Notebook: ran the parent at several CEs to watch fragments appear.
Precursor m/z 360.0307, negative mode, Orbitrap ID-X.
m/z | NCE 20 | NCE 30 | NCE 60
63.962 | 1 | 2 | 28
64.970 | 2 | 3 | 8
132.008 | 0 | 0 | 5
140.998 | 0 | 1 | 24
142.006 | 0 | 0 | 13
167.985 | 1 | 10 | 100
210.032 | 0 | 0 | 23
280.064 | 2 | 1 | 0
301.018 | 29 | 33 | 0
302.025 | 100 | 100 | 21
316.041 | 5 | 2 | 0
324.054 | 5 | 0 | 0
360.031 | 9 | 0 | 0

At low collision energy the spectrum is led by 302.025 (C12H13ClNO4S-); at high energy, 167.985 (C7H3ClNO2-) takes over.
{"adduct": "[M-H]-", "fragments": "302.025 C12H13ClNO4S-, 301.018 C12H12ClNO4S-, 210.032 C10H9ClNO2-, 167.985 C7H3ClNO2-, 142.006 C6H5ClNO-, 63.962 O2S-", "formula": "C14H16ClNO6S", "smiles": "c1cc(NC(=O)CC2CCS(=O)(=O)C2)cc(Cl)c1OCC(=O)O"}
